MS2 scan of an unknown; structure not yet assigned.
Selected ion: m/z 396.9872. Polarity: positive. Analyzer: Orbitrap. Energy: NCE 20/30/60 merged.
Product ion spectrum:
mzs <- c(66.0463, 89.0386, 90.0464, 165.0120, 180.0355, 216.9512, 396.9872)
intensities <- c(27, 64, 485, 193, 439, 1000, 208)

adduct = [M+H]+
formula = C15H13IN2OS
name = 2-{[(3-IODOPHENYL)METHYL]SULFANYL}-5-METHOXY-1H-1,3-BENZODIAZOLE
smiles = COc1ccc2nc(SCc3cccc(I)c3)[nH]c2c1
